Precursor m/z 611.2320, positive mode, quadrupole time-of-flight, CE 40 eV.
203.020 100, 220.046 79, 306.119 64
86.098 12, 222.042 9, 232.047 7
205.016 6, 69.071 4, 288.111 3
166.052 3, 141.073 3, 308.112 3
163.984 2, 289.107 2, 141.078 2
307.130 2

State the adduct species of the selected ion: [2M+H]+. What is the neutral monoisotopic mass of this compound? 305.1119. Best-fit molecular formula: C13H23NO3S2. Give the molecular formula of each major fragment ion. 306.119 C13H24NO3S2+, 232.047 C9H14NO2S2+, 220.046 C8H14NO2S2+, 203.020 C8H11O2S2+, 86.098 C5H12N+, 69.071 C5H9+. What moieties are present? alcohol, sulfonamide, thiophene. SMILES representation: CC(C)C(CO)NS(=O)(=O)c1ccc(C(C)(C)C)s1.
